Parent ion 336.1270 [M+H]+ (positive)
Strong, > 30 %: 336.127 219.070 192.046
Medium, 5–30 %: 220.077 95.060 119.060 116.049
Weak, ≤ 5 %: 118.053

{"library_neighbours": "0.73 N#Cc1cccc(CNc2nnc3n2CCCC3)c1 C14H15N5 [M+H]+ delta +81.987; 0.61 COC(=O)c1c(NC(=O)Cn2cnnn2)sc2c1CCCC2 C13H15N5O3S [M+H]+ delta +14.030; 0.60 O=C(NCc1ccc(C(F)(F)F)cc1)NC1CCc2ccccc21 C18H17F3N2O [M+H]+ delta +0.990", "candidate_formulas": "C9H23ClFN5O3S (+0.9 ppm), C9H21Cl2F2N7 (-1.9 ppm), C18H17N5S (-2.2 ppm), C12H19ClF5N3 (+2.9 ppm); 26 CHNOPSFCl formulas within 5 ppm", "formula": "C18H17N5S", "precursor_ion": "C18H18N5S+", "groups": "aniline nitrogen, nitrile, thioether, benzene ring", "smiles": "CCn1c(SCc2ccccc2C#N)nnc1-c1ccc(N)cc1", "instrument": "Orbitrap ID-X", "collision_energy": "stepped or merged NCE 20/45/60"}
